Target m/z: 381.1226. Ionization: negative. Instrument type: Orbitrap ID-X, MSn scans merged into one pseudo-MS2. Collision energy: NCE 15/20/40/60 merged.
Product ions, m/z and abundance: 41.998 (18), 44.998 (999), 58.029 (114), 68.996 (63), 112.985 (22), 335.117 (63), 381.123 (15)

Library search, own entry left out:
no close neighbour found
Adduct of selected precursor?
[M+HCOO]-
Which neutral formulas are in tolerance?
C16H13FN8 (-1.0 ppm), C17H21ClN2O3 (+1.0 ppm), C15H23ClF2N2S (+1.6 ppm), C9H19F3N4O6 (-3.8 ppm); 32 CHNOPSFCl formulas within 5 ppm
Candidate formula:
C17H21ClN2O3
Major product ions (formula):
335.117 C17H20ClN2O3-, 58.029 C2H4NO-
Which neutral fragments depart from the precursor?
CH2O2 (formic acid from the adduct) to 335.117
Report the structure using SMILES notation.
CC(=O)NC(CC(=O)N1CCOCC12CC2)c1ccc(Cl)cc1
